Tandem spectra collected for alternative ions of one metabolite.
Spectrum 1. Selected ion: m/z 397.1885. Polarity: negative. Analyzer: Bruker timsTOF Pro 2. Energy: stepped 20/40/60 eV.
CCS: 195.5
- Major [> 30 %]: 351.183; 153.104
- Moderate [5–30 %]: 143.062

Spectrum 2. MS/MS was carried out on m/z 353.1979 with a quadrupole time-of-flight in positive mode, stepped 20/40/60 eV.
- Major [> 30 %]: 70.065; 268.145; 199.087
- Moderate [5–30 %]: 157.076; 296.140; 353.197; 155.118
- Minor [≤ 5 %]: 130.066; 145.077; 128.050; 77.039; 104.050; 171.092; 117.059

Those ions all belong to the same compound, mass 352.1903 from 397.1885 as [M+HCOO]-, 352.1906 from 353.1979 as [M+H]+.
Formula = C20H24N4O2
Fragments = from the [M+H]+ precursor, 296.140 C17H18N3O2+, 268.145 C16H18N3O+, 199.087 C12H11N2O+, 157.076 C10H9N2+, 70.065 C4H8N+
Smiles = O=C(NC1CC1)C1CCCN1C(=O)CCc1cnn(-c2ccccc2)c1
Name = N-cyclopropyl-1-[3-(1-phenyl-1H-pyrazol-4-yl)propanoyl]pyrrolidine-2-carboxamide
